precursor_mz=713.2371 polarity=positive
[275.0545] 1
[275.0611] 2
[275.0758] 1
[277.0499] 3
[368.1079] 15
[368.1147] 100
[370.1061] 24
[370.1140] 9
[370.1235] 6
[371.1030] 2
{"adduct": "[2M+Na]+", "formula": "C18H20ClN3O2", "instrument": "Bruker timsTOF Pro 2", "collision_energy": "40 eV", "ccs": "257.5"}
